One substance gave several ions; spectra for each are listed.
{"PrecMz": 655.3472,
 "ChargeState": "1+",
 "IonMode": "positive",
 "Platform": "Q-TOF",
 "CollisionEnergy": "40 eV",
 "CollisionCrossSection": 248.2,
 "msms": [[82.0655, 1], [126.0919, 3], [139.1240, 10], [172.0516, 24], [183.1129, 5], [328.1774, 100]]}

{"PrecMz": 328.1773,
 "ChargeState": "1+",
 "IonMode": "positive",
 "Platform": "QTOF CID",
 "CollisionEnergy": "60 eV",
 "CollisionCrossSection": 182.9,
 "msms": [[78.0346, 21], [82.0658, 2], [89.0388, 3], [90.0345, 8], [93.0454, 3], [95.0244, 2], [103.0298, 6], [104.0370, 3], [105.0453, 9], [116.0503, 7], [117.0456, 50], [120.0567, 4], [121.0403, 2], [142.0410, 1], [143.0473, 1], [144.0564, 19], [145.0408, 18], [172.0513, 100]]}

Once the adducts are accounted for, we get 327.1700 from 655.3472 as [2M+H]+; 327.1700 from 328.1773 as [M+H]+.
Molecular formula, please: C17H21N5O2
Formula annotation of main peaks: from the [M+H]+ precursor, 172.0513 C9H6N3O+, 145.0408 C8H5N2O+, 144.0564 C8H6N3+, 90.0345 C6H4N+, 78.0346 C5H4N+
Elucidated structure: CNC(=O)CC1CCN(C(=O)c2cnn(-c3cccnc3)c2)CC1
